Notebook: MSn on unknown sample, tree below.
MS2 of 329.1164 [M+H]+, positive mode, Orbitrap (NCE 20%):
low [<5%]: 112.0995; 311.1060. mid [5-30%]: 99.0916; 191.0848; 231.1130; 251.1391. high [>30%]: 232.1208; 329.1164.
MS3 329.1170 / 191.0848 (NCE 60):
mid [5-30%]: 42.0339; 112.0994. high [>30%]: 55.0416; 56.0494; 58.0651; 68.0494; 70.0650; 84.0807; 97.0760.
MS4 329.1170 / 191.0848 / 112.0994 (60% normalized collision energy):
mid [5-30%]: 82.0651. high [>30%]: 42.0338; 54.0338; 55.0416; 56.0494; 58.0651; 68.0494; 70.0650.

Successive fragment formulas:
C14H21N2O5S+, minus C7H6O3 gives C7H15N2O2S+, minus CH3O2S gives C6H12N2+
{"formula": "C14H20N2O5S", "smiles": "CS(=O)(=O)N1CCN(CCOc2cccc(C(=O)O)c2)CC1"}
